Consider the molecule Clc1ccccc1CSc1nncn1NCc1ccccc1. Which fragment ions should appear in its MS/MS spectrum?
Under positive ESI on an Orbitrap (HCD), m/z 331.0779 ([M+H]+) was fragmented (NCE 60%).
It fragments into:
79.054:9 89.038:4 95.049:6 105.044:2 106.065:24 125.015:100
